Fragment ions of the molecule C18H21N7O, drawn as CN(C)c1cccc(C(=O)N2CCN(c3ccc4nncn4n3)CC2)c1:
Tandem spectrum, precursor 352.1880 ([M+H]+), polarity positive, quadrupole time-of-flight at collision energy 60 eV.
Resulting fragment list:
S (> 30 %):
120.082 [C8H10N+]
M (5–30 %):
77.039 [C6H5+]; 79.055 [C6H7+]; 91.055 [C7H7+]; 92.063; 104.050 [C7H6N+]; 105.058 [C7H7N+]; 121.051 [C5H5N4+]; 132.046 [C8H6NO+]; 148.077 [C9H10NO+]
W (≤ 5 %):
92.050 [C6H6N+]; 94.066; 103.055 [C8H7+]; 118.065 [C8H8N+]; 119.073 [C8H9N+]; 201.102 [C12H13N2O+]; 202.111; 217.134 [C13H17N2O+]
Ion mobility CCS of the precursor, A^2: 171.8
